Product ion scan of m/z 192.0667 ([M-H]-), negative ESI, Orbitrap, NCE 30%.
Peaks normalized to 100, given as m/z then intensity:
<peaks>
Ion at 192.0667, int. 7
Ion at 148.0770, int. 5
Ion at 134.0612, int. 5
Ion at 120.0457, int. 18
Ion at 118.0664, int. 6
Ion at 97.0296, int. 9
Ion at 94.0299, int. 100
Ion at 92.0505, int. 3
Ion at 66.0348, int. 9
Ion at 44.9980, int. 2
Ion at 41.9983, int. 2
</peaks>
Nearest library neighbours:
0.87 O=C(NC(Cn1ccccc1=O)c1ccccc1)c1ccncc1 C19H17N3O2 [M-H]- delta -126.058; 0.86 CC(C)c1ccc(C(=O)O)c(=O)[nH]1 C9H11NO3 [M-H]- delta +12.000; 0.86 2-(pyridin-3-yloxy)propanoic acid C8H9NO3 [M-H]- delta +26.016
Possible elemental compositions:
C10H11NO3 (+0.4 ppm), C8H13F2NS (+1.6 ppm), C5H12ClN5O (+4.9 ppm)
Write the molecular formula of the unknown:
C10H11NO3
Write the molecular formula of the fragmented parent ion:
C10H10NO3-
Key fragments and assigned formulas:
120.0457 C7H6NO-; 118.0664 C8H8N-; 94.0299 C5H4NO-
Loss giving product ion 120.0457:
C3H4O2
Predicted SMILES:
O=C(O)c1ccnc(C2CCCO2)c1
